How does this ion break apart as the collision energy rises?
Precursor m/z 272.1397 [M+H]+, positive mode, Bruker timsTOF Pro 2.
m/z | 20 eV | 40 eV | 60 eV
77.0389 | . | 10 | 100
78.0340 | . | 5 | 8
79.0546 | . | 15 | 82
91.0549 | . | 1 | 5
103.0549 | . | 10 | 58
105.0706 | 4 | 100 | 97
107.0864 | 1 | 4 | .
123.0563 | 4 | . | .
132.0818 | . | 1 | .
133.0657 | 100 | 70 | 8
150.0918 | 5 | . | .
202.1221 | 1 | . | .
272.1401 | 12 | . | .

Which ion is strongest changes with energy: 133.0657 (C9H9O+) at the low end, 77.0389 (C6H5+) at the high end.
fragments	133.0657 C9H9O+; 105.0706 C8H9+; 103.0549 C8H7+; 77.0389 C6H5+
formula	C15H17N3O2
smiles	O=C(NC(c1ncon1)C1CC1)c1cc(C)cc(C)c1
